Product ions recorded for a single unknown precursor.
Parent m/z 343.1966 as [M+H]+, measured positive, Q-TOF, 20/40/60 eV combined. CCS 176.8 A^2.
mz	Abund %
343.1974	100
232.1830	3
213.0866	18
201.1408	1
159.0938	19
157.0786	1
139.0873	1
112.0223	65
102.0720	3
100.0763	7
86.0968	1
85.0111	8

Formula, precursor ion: C16H28FN4OS+
Fragment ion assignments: 213.0866 C10H14FN2S+; 159.0938 C7H12FN2O+; 100.0763 C5H10NO+
Can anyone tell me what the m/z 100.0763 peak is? C5H10NO+
Product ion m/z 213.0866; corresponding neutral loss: C6H14N2O
Formula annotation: C16H27FN4OS
Predicted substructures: tertiary amine; urea; pyrrolidine; thiazole
Deduced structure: Cc1ncsc1CN1CC(F)CC1CN(C)C(=O)N(C)C(C)C
